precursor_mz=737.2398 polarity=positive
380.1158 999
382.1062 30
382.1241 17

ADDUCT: [2M+Na]+
NEUTRAL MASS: 357.1259
FORMULA: C17H19N5O2S
INSTRUMENT: Bruker timsTOF Pro 2
COLLISION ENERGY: 20 eV
CCS: 286.0
